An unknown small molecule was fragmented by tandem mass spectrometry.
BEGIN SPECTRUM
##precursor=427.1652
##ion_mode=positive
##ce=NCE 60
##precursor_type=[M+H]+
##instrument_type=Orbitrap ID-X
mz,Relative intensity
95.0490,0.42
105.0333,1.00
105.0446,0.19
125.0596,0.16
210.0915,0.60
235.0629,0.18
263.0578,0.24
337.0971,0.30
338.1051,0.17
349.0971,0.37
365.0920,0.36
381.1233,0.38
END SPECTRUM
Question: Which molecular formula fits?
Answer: C26H22N2O4
Question: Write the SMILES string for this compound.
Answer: CCOC(=O)c1nn(-c2cccc(OC)c2)c(-c2ccccc2)c1C(=O)c1ccccc1
